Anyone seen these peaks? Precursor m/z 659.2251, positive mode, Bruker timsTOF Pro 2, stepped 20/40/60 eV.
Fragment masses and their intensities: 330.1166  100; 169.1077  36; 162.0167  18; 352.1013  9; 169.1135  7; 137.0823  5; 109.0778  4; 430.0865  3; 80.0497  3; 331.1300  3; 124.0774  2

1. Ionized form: [2M+H]+
2. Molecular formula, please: C13H14F3N5O2
3. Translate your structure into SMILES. C1(OC)CN(C(=O)c2c[nH]c(C(F)(F)F)c2)CC1c1c[nH]nn1
